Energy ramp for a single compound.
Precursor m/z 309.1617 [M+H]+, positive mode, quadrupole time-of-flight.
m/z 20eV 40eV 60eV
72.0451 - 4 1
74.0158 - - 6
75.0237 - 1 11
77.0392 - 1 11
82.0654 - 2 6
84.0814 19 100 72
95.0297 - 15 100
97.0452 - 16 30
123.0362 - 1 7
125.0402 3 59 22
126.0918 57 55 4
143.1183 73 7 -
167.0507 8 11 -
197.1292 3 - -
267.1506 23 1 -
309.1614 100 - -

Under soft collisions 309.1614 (C16H22FN2O3+) leads; under hard collisions 95.0297 (C6H4F+) leads.
Q: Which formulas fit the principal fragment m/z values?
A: 267.1506 C14H20FN2O2+, 167.0507 C9H8FO2+, 143.1183 C7H15N2O+, 126.0918 C7H12NO+, 125.0402 C7H6FO+, 97.0452 C6H6F+, 95.0297 C6H4F+, 84.0814 C5H10N+
Q: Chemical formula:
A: C16H21FN2O3
Q: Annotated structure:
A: CC(=O)N1CCC(NC(=O)CCOc2ccc(F)cc2)CC1
